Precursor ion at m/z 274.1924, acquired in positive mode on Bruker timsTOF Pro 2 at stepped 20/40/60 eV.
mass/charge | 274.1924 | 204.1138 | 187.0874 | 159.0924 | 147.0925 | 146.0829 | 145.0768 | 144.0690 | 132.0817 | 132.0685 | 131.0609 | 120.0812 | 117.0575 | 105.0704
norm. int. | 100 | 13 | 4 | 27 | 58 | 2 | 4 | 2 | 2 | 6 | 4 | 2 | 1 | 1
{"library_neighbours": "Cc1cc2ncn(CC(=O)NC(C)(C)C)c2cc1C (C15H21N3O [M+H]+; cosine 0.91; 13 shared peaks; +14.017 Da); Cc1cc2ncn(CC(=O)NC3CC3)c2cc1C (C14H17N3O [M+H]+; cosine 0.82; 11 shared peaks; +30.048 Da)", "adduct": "[M+H]+", "formula": "C16H23N3O", "fragments": "204.1138 C11H14N3O+; 159.0924 C10H11N2+; 147.0925 C9H11N2+; 132.0685 C8H8N2+; 131.0609 C8H7N2+", "rdbe": "7", "name": "2-(5,6-dimethyl-1H-1,3-benzodiazol-1-yl)-N-(3-methylbutan-2-yl)acetamide", "smiles": "Cc1cc2ncn(CC(=O)NC(C)C(C)C)c2cc1C"}
